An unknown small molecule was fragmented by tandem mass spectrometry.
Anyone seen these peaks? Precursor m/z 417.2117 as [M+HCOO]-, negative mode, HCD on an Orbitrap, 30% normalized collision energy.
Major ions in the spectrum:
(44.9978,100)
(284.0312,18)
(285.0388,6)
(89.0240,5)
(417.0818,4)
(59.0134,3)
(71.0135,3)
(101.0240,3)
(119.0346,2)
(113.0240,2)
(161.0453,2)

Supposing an [M+HCOO]- ion, M works out to 417.2117 - 44.9982 = 372.2135 Da.
The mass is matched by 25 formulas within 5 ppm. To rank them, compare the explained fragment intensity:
C20H33FO3S +0.1 ppm, 84%
C13H25FN10O2 -3.0 ppm, 84%
C19H32O7 -3.5 ppm, 84%
C15H28F4N4O2 -3.6 ppm, 84%
C15H28N6O5 +3.7 ppm, 84%
Result: C19H32O7 (-3.5 ppm, RDBE 4). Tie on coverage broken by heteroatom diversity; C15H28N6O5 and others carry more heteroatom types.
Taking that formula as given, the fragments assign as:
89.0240 C3H5O3-, loss of C17H28O6
59.0134 C2H3O2-, loss of C18H30O7; acetate or sugar cross-ring ion
44.9978 CHO2-, loss of C19H32O7
Solution: Megastigm-5-en-4-one 9-glucoside (C19H32O7), SMILES CC1=C(CCC(C)OC2OC(CO)C(O)C(O)C2O)C(C)(C)CCC1=O.
Similar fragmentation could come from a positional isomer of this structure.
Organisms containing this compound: Lamium album
